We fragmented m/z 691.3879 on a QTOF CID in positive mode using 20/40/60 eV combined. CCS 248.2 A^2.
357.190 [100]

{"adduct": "[2M+Na]+", "neutral_mass": "334.2005", "formula": "C17H26N4O3", "fragments": "357.190 C17H26N4NaO3+"}
